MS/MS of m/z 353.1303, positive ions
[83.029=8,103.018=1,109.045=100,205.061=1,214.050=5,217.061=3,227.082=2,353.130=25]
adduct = [M+H]+
formula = C20H17FN2O3
groups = amide; imide; benzene ring; aryl fluoride
name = N-[(2-fluorophenyl)methyl]-N-methyl-1,3-dioxo-2-(prop-2-en-1-yl)-2,3-dihydro-1H-isoindole-5-carboxamide
smiles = O=C(c1ccc2c(c1)C(=O)N(CC=C)C2=O)N(C)Cc1ccccc1F
instrument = Bruker timsTOF Pro 2
collision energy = 20/40/60 eV combined
ccs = 186.2
